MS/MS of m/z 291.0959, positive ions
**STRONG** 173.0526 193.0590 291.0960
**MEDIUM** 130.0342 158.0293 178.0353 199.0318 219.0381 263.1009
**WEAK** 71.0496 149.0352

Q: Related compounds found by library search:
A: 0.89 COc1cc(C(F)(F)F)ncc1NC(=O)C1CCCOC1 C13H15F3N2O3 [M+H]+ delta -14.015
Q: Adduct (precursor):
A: [M+H]+
Q: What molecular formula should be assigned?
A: C12H13F3N2O3
Q: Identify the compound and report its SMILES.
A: COc1cc(C(F)(F)F)ncc1NC(=O)C1CCCO1
Q: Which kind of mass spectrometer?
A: Bruker timsTOF Pro 2
Q: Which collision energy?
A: 20/40/60 eV combined
Q: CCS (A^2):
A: 160.9
